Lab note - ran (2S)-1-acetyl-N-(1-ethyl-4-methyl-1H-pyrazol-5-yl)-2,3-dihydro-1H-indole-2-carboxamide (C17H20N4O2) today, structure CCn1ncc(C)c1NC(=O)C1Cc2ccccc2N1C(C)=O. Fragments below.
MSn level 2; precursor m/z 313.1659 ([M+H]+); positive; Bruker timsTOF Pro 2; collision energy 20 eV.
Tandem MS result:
big peaks, >30%: [118.0655 [C8H8N+]	126.1029 [C6H12N3+]	160.0762 [C10H10NO+]	188.0710 [C11H10NO2+]	313.1663 [C17H21N4O2+]]
mid-size peaks, 5-30%: [168.1136 [C8H14N3O+]	271.1558 [C15H19N4O+]]
